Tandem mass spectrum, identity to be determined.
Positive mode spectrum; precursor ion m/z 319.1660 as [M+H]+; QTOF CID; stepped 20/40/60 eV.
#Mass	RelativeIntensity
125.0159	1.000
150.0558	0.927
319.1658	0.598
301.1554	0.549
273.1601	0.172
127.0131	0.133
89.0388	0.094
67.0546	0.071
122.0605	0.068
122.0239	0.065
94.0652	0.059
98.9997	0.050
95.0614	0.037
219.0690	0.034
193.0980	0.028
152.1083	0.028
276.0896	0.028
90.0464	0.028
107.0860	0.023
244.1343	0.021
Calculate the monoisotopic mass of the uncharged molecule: 318.1580
Precursor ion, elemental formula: C17H23N2O4+
What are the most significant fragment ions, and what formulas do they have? 301.1554 C17H21N2O3+; 273.1601 C16H21N2O2+; 150.0558 C8H8NO2+; 89.0388 C7H5+; 67.0546 C5H7+
Which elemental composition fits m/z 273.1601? C16H21N2O2+
Losses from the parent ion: H2O (water) to 301.1554, CH2O2 (formic acid (or H2O + CO)) to 273.1601
Write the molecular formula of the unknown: C17H22N2O4
Compute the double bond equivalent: 8
Anyone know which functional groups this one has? carboxylic acid; amide
Enter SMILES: O=C(O)C1CC2CCC1CN(C(=O)c1coc(C3CCC3)n1)C2
